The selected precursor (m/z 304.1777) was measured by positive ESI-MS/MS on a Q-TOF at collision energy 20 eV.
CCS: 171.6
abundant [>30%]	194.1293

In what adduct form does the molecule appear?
[M+H]+
Neutral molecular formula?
C15H21N5O2
Fragmentation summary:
194.1293 C10H16N3O+
What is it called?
1-[1-(3-cyclopropyl-1,2,4-oxadiazol-5-yl)ethyl]-4-(3-methyl-1,2,4-oxadiazol-5-yl)piperidine
Output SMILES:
Cc1noc(C2CCN(C(C)c3nc(C4CC4)no3)CC2)n1
